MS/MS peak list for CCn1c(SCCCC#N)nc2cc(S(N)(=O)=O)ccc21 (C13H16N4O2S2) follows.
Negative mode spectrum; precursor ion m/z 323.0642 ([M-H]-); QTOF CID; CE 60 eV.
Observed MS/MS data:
S above 30% of base peak:
162.013 [C7H4N3S-]
M 5-30%:
78.973 [HNO2S-]; 131.048; 148.009; 163.021
W below 5%:
77.964 [NO2S-]; 176.042 [C9H8N2S-]; 191.050; 191.056
Collision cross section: 186.1
